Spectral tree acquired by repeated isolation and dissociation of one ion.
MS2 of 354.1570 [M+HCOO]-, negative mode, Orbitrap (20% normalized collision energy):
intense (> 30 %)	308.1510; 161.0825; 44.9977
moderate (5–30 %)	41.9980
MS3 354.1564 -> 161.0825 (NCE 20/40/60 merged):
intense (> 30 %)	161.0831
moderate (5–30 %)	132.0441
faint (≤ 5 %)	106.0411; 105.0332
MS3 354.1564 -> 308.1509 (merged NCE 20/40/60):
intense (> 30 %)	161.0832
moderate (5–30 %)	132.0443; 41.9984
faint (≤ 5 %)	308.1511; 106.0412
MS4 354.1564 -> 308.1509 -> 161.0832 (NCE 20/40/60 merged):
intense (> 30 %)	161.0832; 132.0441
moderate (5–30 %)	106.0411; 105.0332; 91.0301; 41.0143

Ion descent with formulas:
C18H20N5O3- -(C10H11NO3)-> C8H9N4-
C18H20N5O3- -(CH2O2)-> C17H18N5O- -(C9H9NO)-> C8H9N4-
Q: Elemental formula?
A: C17H19N5O
Q: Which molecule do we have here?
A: 3-{2-ETHYL-[1,2,4]TRIAZOLO[1,5-A]PYRIDIN-8-YL}-1-(2-PHENYLETHYL)UREA
Q: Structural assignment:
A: CCc1nc2c(NC(=O)NCCc3ccccc3)cccn2n1
